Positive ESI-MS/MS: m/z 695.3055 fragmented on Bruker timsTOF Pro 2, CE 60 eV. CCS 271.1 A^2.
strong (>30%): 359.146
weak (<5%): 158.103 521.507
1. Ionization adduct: [2M+Na]+
2. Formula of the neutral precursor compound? C19H20N4O2
